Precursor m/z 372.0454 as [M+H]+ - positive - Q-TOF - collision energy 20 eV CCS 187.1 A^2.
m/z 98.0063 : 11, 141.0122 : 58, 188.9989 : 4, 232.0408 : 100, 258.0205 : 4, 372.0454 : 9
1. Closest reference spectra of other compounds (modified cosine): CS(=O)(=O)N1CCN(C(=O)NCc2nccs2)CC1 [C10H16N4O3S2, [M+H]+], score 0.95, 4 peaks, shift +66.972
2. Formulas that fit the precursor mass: C14H15Cl2N5OS (+1.9 ppm), C16H9N3O8 (-2.3 ppm), C9H14F5N3O3S2 (-4.2 ppm); 159 CHNOPSFCl formulas within 10 ppm
3. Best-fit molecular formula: C14H15Cl2N5OS
4. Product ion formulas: 232.0408 C9H12Cl2N3+, 141.0122 C5H5N2OS+, 98.0063 C4H4NS+
5. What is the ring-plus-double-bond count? 9
6. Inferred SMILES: N1(C(=O)NCc2nccs2)CCN(c2ncc(Cl)cc2Cl)CC1
7. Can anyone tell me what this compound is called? 4-(3,5-dichloropyridin-2-yl)-N-[(1,3-thiazol-2-yl)methyl]piperazine-1-carboxamide
